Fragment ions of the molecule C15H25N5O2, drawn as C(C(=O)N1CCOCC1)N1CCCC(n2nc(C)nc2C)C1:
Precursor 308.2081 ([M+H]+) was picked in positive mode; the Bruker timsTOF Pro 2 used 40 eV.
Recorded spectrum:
96.0813,100% <C6H10N+>
211.1445,18% <C11H19N2O2+>
181.1341,14% <C10H17N2O+>
100.0761,12% <C5H10NO+>
124.0763,3% <C7H10NO+>
112.0758,3% <C6H10NO+>
98.0964,2% <C6H12N+>
157.0982,2% <C7H13N2O2+>
CCS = 174.4
